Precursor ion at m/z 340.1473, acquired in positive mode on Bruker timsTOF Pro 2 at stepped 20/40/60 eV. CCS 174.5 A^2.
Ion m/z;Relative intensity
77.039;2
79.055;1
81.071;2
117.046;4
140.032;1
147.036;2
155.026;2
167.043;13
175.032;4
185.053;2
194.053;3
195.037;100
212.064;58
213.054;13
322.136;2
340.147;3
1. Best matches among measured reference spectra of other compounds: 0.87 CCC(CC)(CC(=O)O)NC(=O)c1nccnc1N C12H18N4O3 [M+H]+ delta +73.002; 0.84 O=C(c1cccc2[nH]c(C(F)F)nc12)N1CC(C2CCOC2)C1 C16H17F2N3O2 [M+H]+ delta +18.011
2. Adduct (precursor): [M+H]+
3. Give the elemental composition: C16H19F2N3O3
4. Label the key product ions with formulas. 212.064 C9H8F2N3O+; 195.037 C9H5F2N2O+; 167.043 C8H5F2N2+
5. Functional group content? amide; alcohol; benzene ring; imidazole
6. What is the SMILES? O=C(NC1(CCO)CCOCC1)c1cccc2[nH]c(C(F)F)nc12
